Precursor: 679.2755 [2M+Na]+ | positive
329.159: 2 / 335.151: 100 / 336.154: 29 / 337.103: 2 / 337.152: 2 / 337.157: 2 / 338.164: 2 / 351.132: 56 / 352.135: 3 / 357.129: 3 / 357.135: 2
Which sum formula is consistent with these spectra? C18H20N2O4
Which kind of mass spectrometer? Bruker timsTOF Pro 2
Which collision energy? 20 eV
CCS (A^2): 243.1
